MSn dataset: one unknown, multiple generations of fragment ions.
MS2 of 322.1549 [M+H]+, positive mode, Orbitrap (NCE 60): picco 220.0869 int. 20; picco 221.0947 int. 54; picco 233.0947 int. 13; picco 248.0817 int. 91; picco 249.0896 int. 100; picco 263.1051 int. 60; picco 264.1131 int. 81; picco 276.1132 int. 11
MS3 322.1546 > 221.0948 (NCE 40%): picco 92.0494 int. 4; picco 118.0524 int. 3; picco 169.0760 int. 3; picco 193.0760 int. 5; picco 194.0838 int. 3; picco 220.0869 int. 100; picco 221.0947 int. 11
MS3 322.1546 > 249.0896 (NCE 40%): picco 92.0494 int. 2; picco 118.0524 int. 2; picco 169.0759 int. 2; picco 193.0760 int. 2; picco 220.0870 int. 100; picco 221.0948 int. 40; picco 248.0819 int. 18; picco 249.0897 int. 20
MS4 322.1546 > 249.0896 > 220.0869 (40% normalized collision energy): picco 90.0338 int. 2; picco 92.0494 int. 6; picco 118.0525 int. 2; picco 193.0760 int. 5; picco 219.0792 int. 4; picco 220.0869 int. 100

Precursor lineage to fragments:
C19H20N3O2+ -(C5H9O2)-> C14H11N3+
C19H20N3O2+ -(C4H9O)-> C15H11N3O+ -(CHO)-> C14H10N3+
Question: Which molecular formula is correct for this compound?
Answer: C19H19N3O2
Question: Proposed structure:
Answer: COc1ccc(-c2cn3c4ccccc4nc3n2CCCO)cc1
